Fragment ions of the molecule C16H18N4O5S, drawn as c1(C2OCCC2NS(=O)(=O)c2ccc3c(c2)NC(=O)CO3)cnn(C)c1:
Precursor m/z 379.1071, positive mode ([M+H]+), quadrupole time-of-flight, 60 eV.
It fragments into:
78.0338 30 C5H4N+
92.0498 45 C6H6N+
95.0608 32 C5H7N2+
106.0290 86 C6H4NO+
111.0550 20 C5H7N2O+
136.0873 27 C7H10N3+
148.0398 100 C8H6NO2+
164.0345 23
Ion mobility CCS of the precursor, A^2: 192.7
